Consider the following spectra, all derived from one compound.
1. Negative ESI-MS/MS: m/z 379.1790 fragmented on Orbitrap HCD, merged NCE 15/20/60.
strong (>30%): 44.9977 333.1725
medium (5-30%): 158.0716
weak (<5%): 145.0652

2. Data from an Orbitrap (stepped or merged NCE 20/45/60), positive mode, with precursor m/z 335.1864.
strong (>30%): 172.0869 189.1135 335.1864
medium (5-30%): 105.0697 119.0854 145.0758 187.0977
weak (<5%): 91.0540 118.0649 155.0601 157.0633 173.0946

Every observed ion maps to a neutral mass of 334.1808 from 379.1790 as [M+HCOO]-, 334.1791 from 335.1864 as [M+H]+.
formula: C20H22N4O
fragments: from the [M+HCOO]- precursor, 333.1725 C20H21N4O-; 145.0652 C10H9O-
smiles: Cc1ccccc1CCC(=O)NCc1cncc(-c2ccnn2C)c1
